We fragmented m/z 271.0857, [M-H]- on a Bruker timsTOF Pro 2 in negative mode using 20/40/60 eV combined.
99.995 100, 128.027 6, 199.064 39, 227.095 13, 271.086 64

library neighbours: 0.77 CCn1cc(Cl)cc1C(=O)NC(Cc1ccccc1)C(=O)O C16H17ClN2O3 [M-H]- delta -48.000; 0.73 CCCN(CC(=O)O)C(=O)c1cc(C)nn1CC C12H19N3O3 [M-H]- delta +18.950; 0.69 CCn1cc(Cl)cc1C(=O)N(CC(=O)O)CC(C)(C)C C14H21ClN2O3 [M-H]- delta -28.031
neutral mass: 272.0928
candidate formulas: C12H17ClN2O3 (+0.8 ppm), C11H17N2O4P (+1.4 ppm), C11H9FN8 (-1.6 ppm), C9H18ClFN2O4 (-3.4 ppm), C8H15F3N4OS (+4.1 ppm); 30 CHNOPSFCl formulas within 10 ppm
formula: C12H17ClN2O3
smiles: CCn1cc(Cl)cc1C(=O)NC(C(=O)O)C(C)C
